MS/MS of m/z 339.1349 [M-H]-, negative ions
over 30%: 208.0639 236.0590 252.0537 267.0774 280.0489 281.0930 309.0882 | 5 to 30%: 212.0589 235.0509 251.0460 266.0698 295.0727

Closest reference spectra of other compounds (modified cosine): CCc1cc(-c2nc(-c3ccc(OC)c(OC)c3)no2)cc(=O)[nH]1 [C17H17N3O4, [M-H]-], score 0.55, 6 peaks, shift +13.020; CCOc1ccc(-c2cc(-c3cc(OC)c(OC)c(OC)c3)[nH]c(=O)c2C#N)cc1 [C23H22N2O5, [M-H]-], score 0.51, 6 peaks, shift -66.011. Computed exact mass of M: 340.1423. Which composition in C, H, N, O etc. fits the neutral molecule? C19H20N2O4. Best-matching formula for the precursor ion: C19H19N2O4-. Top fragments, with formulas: 309.0882 C17H13N2O4-; 295.0727 C16H11N2O4-; 281.0930 C16H13N2O3-; 267.0774 C15H11N2O3-; 266.0698 C15H10N2O3-. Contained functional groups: phenol; methoxy; benzene ring; pyrazole. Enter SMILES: CCOc1ccc(-c2[nH]ncc2-c2ccc(OC)c(OC)c2)c(O)c1. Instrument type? Orbitrap ID-X. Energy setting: NCE 60.
